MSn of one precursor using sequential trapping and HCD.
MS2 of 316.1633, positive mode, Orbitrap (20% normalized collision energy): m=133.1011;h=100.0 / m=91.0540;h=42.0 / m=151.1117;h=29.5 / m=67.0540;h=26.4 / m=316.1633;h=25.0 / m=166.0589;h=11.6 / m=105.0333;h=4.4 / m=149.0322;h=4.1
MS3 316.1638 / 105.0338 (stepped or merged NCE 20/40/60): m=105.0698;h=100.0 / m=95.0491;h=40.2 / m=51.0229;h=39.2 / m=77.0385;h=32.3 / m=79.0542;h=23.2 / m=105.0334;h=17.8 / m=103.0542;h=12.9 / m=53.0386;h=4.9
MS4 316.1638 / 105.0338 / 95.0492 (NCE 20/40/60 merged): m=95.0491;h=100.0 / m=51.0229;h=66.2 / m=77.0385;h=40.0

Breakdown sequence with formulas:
C15H21F3N3O+, minus C8H16F3N3 gives C7H5O+
The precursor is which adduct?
[M+H]+
Anyone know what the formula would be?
C15H20F3N3O
Enter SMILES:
O=C(NCc1ncc(C(F)(F)F)[nH]1)C1CC1C1CCCCC1
